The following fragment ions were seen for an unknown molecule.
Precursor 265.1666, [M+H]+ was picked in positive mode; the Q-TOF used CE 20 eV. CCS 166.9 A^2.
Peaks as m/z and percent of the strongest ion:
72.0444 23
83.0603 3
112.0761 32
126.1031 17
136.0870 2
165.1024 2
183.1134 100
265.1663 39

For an [M+H]+ ion, the uncharged species has mass 265.1666 - 1.0073 = 264.1593 Da.
Formula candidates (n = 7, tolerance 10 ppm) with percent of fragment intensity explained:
C10H21FN4O3 -1.7 ppm, 98%
C13H20N4O2 +2.6 ppm, 100%
C8H21ClN8 +5.9 ppm, 99%
C13H20N4O2 is favoured by the fragmentation data (+2.6 ppm; RDBE 6).
Which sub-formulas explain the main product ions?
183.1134 C9H15N2O2+, loss of C4H6N2
126.1031 C6H12N3+, loss of C7H9NO2
112.0761 C6H10NO+, loss of C7H11N3O
72.0444 C3H6NO+, loss of C10H15N3O
Annotation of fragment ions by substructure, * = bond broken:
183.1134 *CCNC(=O)C1CC(C)CC(=O)N1
126.1031 *NCCn1cc(C)cn1
112.0761 *C1CC(C)CC(=O)N1
72.0444 *CCNC(*)=O
Candidate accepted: Cc1cnn(CCNC(=O)C2CC(C)CC(=O)N2)c1, C13H20N4O2.
Some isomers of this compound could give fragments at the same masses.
